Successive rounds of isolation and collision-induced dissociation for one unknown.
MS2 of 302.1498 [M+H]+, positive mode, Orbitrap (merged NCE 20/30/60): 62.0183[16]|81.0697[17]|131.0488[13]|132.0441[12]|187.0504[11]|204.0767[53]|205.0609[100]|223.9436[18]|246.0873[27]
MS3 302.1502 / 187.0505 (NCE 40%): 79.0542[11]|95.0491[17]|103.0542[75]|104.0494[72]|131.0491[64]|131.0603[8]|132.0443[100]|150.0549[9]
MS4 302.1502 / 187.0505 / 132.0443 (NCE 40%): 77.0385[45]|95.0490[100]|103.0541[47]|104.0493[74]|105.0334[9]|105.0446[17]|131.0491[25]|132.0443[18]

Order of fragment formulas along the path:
C16H20N3O3+, minus C6H13NO gives C10H7N2O2+, minus C2HNO gives C8H6NO+
Molecular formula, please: C16H19N3O3
Can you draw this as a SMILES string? CC1(C)CC(NC(=O)c2cc(-c3ccccc3O)n[nH]2)CO1
